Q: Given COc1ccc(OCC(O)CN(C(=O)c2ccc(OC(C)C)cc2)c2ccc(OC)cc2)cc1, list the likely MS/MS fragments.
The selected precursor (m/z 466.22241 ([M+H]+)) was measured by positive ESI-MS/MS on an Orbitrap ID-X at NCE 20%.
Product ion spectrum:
BEGIN PEAKS
121.02824,11 <C7H5O2+>
136.07555,3 <C8H10NO+>
163.07536,100 <C10H11O2+>
286.14457,6 <C17H20NO3+>
343.15579,2
466.22610,2
END PEAKS
